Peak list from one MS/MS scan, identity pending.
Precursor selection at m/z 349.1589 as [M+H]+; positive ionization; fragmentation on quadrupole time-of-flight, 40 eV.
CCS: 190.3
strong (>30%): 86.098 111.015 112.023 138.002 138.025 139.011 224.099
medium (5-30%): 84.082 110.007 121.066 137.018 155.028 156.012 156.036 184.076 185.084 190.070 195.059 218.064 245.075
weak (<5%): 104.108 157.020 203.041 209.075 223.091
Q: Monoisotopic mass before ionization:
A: 348.1508
Q: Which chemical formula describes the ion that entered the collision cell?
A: C18H25N2O3S+
Q: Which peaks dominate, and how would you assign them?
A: 224.099 C11H16N2OS+; 138.025 C6H6N2S+; 112.023 C5H6NS+; 111.015 C5H5NS+; 86.098 C5H12N+
Q: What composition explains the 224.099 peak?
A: C11H16N2OS+
Q: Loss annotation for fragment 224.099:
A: C7H9O2
Q: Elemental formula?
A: C18H24N2O3S
Q: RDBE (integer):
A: 8
Q: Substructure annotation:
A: amide, alcohol, benzene ring, thiazole
Q: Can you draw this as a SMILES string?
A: CCC(NC(=O)Cc1csc(COc2ccc(C)cc2)n1)C(C)O
